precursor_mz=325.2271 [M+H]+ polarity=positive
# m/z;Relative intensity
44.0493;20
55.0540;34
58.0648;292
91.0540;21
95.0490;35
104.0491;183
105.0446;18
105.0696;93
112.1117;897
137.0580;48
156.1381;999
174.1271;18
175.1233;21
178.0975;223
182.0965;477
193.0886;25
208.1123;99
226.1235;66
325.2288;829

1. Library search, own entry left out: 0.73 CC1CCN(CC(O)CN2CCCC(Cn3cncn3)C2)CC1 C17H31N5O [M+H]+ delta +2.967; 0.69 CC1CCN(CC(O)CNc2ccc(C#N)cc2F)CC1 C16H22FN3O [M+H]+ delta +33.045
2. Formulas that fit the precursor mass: C21H28N2O (-1.0 ppm), C13H30ClFN6 (-1.9 ppm), C14H25FN8 (+3.7 ppm); 7 CHNOPSFCl formulas within 5 ppm
3. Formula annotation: C21H28N2O
4. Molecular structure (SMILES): C1CCCN(CC(O)CN(c2ccccc2)c2ccccc2)CC1
5. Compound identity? 1-(1-azepanyl)-3-(diphenylamino)-2-propanol
6. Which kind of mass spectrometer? Orbitrap ID-X
7. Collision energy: merged NCE 20/30/60
